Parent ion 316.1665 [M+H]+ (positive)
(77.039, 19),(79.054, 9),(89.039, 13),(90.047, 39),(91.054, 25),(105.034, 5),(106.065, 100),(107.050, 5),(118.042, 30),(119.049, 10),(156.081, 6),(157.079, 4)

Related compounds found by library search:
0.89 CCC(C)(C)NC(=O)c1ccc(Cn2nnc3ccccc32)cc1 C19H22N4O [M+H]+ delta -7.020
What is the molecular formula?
C17H21N3O3
Structurally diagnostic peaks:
105.034 = benzoyl; 91.054 = benzyl/tropylium; 77.039 = phenyl
Structure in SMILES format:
CCC(C)C(NC(=O)c1ccc(Cn2cccn2)cc1)C(=O)O
Instrument:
Bruker timsTOF Pro 2
Collision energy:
60 eV
CCS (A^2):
187.3
